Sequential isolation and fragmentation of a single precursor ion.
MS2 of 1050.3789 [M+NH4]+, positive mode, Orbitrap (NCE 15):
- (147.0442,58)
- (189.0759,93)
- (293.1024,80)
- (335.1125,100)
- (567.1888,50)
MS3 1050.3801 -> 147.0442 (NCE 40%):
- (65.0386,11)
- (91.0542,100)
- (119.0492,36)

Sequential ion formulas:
C49H64NO24+ -(C40H57NO22)-> C9H7O2+
Which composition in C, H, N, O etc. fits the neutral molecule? C49H60O24
Structure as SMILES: CC(=O)OC1C(OC2C(C)OC(Oc3cc(O)c(C4OCC(O)C(O)C4OC4OC(C)C(O)C(O)C4O)c(O)c3C(=O)CCc3ccc(O)cc3)C(OC(=O)C=Cc3ccc(O)cc3)C2O)OC(C)C(O)C1O
